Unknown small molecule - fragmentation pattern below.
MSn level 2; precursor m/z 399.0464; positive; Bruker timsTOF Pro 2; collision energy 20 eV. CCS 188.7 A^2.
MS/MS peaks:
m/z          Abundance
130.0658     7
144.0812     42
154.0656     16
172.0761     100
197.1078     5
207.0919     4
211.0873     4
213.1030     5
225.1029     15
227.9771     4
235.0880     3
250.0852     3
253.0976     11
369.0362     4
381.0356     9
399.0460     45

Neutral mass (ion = [M+H]+): 399.0464 - 1.0073 = 398.0391 Da.
Allowing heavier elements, C18H15BrN4O2 fits at +3.2 ppm (RDBE 13).
Fragments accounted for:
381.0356 C18H14BrN4O+, loss of water (H2O)
253.0976 C15H13N2O2+, loss of C3H3BrN2
225.1029 C14H13N2O+, loss of C4H3BrN2O
213.1030 C13H13N2O+, loss of C5H3BrN2O
197.1078 C13H13N2+, loss of C5H3BrN2O2
172.0761 C11H10NO+, loss of C7H6BrN3O
154.0656 C11H8N+, loss of C7H8BrN3O2
144.0812 C10H10N+, loss of C8H6BrN3O2
130.0658 C9H8N+, loss of C9H8BrN3O2
Rough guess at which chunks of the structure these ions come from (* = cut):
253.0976 *Cc1cc(C(=O)N2CC3(CC3)c3ccccc32)no1
172.0761 *C(=O)N1CC2(CC2)c2ccccc21
144.0812 *N1CC2(CC2)c2ccccc21
Identified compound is 1'-{5-[(4-bromo-1H-pyrazol-1-yl)methyl]-1,2-oxazole-3-carbonyl}-1',2'-dihydrospiro[cyclopropane-1,3'-indole]; C18H15BrN4O2; O=C(c1cc(Cn2cc(Br)cn2)on1)N1CC2(CC2)c2ccccc21
Exact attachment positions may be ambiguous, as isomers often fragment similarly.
